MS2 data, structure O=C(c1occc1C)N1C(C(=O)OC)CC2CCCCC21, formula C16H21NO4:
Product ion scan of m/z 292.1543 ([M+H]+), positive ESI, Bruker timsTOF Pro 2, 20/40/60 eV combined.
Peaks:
    79.0545(4.0)
    81.0338(2.9)
    107.0861(3.3)
    109.0290(100.0)
    126.0556(6.1)
    182.1182(14.8)
    232.1340(49.0)
    292.1547(9.3)
CCS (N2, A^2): 164.1
